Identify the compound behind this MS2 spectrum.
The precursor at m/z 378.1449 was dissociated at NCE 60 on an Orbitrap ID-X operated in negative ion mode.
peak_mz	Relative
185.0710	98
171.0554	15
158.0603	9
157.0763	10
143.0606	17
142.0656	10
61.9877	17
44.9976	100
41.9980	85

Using [M+HCOO]-, the arithmetic 378.1449 - 44.9982 gives 333.1467 Da for M.
Exam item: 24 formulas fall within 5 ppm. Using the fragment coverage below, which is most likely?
C15H20ClN7 -0.5 ppm, 95%
C13H16FN9O +1.5 ppm, 100%
C20H19N3O2 -3.1 ppm, 100%
C18H18F3N3 +4.2 ppm, 95%
C16H15N9 +5.0 ppm, 95%
Tie-break: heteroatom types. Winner C20H19N3O2 (-3.1 ppm, RDBE 13); runner-up C13H16FN9O needs more element kinds.
Key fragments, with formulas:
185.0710 C11H9N2O-, loss of C10H11NO3
171.0554 C10H7N2O-, loss of C11H13NO3
157.0763 C10H9N2-, loss of C11H11NO4
143.0606 C9H7N2-, loss of C12H13NO4
142.0656 C10H8N-, loss of C11H12N2O4
41.9980 CNO-, loss of C20H20N2O3; cyanate
Bond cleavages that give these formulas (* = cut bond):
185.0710 *Cn1cnc(-c2ccccc2)cc1=O
171.0554 *n1cnc(-c2ccccc2)cc1=O
What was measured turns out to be CC(NC(=O)Cn1cnc(-c2ccccc2)cc1=O)c1ccccc1, i.e. C20H19N3O2.
